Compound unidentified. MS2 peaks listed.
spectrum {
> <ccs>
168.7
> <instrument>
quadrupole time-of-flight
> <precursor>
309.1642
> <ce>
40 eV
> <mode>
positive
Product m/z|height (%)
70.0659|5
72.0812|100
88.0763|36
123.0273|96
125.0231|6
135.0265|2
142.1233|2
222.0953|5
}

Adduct [M+H]+ -> M = 309.1642 - 1.0073 = 308.1569 Da
Candidate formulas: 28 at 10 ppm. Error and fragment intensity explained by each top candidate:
C11H19F3N6O -1.0 ppm, 97%
C16H24N2O2S +3.5 ppm, 98%
C12H24N2O7 -4.6 ppm, 97%
Candidates C16H24N2O2S and C12H24N2O7 explain the spectrum equally; C16H24N2O2S is correct (+3.5 ppm, RDBE 6).
Sub-formulas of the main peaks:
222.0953 C12H16NOS+, loss of morpholine (C4H9NO)
123.0273 C7H7S+, loss of C9H18N2O2
88.0763 C4H10NO+, loss of C12H15NOS
72.0812 C4H10N+, loss of C12H15NO2S
70.0659 C4H8N+, loss of C12H17NO2S
The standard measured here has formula C16H24N2O2S and structure CC(C)(CNC(=O)CSc1ccccc1)N1CCOCC1.
